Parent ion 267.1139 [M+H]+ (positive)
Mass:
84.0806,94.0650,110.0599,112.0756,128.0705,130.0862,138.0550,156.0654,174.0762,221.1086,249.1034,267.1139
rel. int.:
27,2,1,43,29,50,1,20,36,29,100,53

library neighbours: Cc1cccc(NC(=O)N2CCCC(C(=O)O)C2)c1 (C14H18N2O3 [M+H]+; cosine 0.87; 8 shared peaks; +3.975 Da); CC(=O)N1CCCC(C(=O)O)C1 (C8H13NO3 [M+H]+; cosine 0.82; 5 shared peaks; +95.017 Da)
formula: C13H15FN2O3
fragments: 249.1034 C13H14FN2O2+; 221.1086 C12H14FN2O+; 130.0862 C6H12NO2+; 128.0705 C6H10NO2+; 112.0756 C6H10NO+
neutral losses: H2O (water) to 249.1034, CH2O2 (formic acid (or H2O + CO)) to 221.1086
smiles: O=C(O)C1CCCN(C(=O)Nc2ccccc2F)C1
instrument: Orbitrap ID-X
collision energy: NCE 20%
